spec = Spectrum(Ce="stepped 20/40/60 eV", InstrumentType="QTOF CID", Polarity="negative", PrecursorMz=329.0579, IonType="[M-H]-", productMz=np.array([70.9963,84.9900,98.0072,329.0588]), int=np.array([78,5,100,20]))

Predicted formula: C14H13F3N2O2S. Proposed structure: Cc1ncsc1C(=O)NCCc1ccc(OC(F)(F)F)cc1. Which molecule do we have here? 4-methyl-N-{2-[4-(trifluoromethoxy)phenyl]ethyl}-1,3-thiazole-5-carboxamide.
